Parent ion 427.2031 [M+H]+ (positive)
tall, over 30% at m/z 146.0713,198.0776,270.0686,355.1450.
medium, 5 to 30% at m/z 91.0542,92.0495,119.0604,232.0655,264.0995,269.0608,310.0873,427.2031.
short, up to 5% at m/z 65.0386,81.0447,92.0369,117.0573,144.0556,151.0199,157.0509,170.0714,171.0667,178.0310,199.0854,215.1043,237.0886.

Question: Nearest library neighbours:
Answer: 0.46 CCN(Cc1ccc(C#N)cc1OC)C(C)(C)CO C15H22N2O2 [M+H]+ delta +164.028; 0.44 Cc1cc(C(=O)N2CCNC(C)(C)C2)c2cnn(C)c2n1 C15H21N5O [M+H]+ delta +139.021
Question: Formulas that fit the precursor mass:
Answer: C20H26N8OS (+1.9 ppm), C19H28ClFN6O2 (+2.8 ppm), C12H30F4N8S2 (-3.0 ppm), C19H36ClFN2OS2 (+3.9 ppm); 68 CHNOPSFCl formulas within 5 ppm
Question: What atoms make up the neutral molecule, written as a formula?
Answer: C20H26N8OS
Question: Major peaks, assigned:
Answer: 355.1450 C16H19N8S+; 310.0873 C14H12N7S+; 232.0655 C10H10N5S+; 215.1043 C10H11N6+; 198.0776 C10H8N5+; 65.0386 C5H5+
Question: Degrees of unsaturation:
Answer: 12
Question: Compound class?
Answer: Organoheterocyclic compounds > Imidazopyrazines
Question: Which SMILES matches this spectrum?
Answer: CCN(Cc1cc(Nc2nc(C)cn3c(-c4cn[nH]c4)cnc23)sn1)C(C)(C)CO
Question: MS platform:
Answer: Orbitrap ID-X, MSn scans merged into one pseudo-MS2
Question: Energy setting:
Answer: NCE 20/30/40/60 merged
